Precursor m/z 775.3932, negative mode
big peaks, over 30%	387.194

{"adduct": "[2M-H]-", "formula": "C21H28N2O5", "precursor_ion": "C42H55N4O10-", "fragments": "387.194 C21H27N2O5-", "instrument": "Bruker timsTOF Pro 2", "collision_energy": "20 eV", "ccs": "275.1"}
